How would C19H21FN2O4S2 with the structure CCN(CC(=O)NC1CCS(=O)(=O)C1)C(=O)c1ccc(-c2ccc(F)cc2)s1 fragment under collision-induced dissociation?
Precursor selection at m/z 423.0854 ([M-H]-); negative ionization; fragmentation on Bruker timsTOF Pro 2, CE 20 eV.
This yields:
98.0116 33
127.0514 433 C5H7N2O2-
177.0179 111 C10H6FS-
245.0604 999 C9H13N2O4S-
423.0853 71 C19H20FN2O4S2-
Collision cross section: 203.9
